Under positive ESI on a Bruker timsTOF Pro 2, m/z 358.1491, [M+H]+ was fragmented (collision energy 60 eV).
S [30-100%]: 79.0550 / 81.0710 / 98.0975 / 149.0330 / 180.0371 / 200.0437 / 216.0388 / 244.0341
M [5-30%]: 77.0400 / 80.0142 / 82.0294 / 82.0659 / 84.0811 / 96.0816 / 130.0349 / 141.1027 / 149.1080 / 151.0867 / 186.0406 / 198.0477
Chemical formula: C15H18F3N5O2. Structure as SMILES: NCC1CCCCN1C(=O)c1cc(Cn2ccc(C(F)(F)F)n2)on1. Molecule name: 1-[1-(5-{[3-(trifluoromethyl)-1H-pyrazol-1-yl]methyl}-1,2-oxazole-3-carbonyl)piperidin-2-yl]methanamine.
